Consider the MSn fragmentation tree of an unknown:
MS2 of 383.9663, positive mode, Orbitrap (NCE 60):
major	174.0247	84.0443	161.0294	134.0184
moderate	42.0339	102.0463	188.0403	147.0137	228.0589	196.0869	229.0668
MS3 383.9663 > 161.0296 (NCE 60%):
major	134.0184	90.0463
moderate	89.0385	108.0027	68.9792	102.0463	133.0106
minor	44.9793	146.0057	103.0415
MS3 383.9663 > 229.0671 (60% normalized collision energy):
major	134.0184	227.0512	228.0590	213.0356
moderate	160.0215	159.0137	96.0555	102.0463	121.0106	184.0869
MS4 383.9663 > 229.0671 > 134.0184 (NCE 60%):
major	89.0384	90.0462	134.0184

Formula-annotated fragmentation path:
C13H11IN3OS+ -(C4H4IN2O)-> C9H7NS+
C13H11IN3OS+ -(CIO)-> C12H11N3S+
1. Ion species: [M+H]+
2. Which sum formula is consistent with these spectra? C13H10IN3OS
3. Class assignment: Azoles / Thiazoles
4. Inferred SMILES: CC1=NN(c2nc(-c3ccc(I)cc3)cs2)C(=O)C1
5. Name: 2-[4-(4-Iodo-phenyl)-thiazol-2-yl]-5-methyl-2,4-dihydro-pyrazol-3-one
